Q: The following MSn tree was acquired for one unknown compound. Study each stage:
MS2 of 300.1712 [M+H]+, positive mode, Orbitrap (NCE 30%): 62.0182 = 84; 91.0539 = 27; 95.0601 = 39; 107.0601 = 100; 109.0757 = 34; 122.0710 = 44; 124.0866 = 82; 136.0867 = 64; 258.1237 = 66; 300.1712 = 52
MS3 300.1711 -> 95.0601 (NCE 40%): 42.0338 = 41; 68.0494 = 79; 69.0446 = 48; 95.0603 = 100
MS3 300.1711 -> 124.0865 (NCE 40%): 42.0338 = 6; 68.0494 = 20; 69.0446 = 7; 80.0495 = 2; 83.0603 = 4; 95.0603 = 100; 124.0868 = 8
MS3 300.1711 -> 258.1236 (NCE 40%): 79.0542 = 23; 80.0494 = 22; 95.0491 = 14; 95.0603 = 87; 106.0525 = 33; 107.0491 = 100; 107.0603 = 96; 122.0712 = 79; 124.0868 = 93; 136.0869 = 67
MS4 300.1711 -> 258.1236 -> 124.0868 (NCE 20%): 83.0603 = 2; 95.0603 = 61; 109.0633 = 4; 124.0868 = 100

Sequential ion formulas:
C17H22N3O2+ -(C12H15NO2)-> C5H7N2+
C17H22N3O2+ -(C11H12O2)-> C6H10N3+
C17H22N3O2+ -(C3H6)-> C14H16N3O2+ -(C8H6O2)-> C6H10N3+
Formula	C17H21N3O2
Smiles	CC(C)c1ccccc1OCC(=O)N1CCc2[nH]ncc2C1
